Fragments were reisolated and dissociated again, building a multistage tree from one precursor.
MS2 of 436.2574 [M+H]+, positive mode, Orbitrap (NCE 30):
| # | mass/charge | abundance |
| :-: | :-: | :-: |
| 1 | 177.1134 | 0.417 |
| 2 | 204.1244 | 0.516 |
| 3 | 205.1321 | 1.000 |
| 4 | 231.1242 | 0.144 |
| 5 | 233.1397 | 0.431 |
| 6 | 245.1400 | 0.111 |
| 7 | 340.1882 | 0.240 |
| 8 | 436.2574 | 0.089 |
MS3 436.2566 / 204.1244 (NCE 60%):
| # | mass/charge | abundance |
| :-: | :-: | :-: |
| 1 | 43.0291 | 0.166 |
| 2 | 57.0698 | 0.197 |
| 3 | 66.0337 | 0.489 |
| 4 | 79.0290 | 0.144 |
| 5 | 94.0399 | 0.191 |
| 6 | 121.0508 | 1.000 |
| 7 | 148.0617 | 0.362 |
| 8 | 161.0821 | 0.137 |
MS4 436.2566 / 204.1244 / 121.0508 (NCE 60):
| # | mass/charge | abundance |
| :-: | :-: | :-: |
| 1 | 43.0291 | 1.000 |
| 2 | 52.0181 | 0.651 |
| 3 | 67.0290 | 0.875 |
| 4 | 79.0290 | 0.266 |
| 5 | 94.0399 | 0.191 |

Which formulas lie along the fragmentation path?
C22H30N9O+, minus C12H16N4O gives C10H14N5+, minus C5H9N gives C5H5N4+
Question: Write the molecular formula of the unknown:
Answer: C22H29N9O
Question: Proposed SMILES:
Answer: CN(C(=O)c1ccc(N2CCCC2)nn1)C1CN(c2ccc3nnc(C(C)(C)C)n3n2)C1
